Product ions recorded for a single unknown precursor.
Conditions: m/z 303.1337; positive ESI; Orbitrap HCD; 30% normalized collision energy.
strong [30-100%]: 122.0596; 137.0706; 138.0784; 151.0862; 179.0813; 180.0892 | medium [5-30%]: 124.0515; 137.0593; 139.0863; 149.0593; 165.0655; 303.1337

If [M+H]+ is correct, the neutral compound is 303.1337 - 1.0073 = 302.1264 Da.
For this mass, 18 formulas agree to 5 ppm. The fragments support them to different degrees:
C16H18N2O4 -0.8 ppm, 100%
C11H19ClN6O2 +2.1 ppm, 100%
C10H19N6O3P +2.6 ppm, 100%
C9H18N8O2S -3.0 ppm, 100%
Tied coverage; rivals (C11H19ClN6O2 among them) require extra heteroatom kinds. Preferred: C16H18N2O4, -0.8 ppm, RDBE 9.
Key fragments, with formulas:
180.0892 C9H12N2O2+, loss of C7H7O2
179.0813 C9H11N2O2+, loss of C7H8O2
165.0655 C8H9N2O2+, loss of C8H10O2
151.0862 C8H11N2O+, loss of C8H8O3
138.0784 C7H10N2O+, loss of C9H9O3
137.0706 C7H9N2O+, loss of C9H10O3
122.0596 C7H8NO+, loss of C9H11NO3
Our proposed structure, COc1ccc(OCC(=O)NN=C(C)c2ccc(C)o2)cc1, matches the formula C16H18N2O4.
